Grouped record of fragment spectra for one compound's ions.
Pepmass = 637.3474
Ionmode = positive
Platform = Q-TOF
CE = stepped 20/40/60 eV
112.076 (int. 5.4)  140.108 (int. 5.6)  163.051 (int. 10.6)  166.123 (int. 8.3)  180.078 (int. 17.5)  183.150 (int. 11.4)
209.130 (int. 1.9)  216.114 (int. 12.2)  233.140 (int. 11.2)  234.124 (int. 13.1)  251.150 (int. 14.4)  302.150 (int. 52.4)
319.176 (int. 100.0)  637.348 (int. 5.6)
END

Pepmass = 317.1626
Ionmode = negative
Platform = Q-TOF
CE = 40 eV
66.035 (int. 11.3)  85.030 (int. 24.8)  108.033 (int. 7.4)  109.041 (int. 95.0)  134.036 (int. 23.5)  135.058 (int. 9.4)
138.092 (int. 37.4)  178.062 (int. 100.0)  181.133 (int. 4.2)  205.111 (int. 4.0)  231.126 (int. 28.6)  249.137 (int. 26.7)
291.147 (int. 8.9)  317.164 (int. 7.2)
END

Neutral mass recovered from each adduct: 318.1701 from 637.3474 as [2M+H]+; 318.1699 from 317.1626 as [M-H]-.
FORMULA: C16H22N4O3
FRAGMENTS: from the [2M+H]+ precursor, 319.176 C16H23N4O3+; 302.150 C16H20N3O3+; 251.150 C12H19N4O2+; 234.124 C12H16N3O2+; 180.078 C8H10N3O2+
SMILES: CC1(C)CN(C(=O)C2CC2)CCN1C(=O)c1cc(C(N)=O)c[nH]1
